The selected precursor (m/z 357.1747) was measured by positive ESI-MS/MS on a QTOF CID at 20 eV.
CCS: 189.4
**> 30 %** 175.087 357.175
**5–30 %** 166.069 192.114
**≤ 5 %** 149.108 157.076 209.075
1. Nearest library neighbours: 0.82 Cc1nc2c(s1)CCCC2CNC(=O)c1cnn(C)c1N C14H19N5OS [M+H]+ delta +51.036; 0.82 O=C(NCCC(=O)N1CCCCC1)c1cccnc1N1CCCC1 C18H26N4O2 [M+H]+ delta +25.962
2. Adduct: [M+H]+
3. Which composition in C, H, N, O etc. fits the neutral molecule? C19H24N4OS
4. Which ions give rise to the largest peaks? 192.114 C10H14N3O+, 175.087 C10H11N2O+, 166.069 C9H12NS+, 157.076 C10H9N2+
5. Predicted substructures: amide; pyridine; pyrrolidine; thiazole
6. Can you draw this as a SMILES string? O=C(NCCc1nc2c(s1)CCCC2)c1cccnc1N1CCCC1
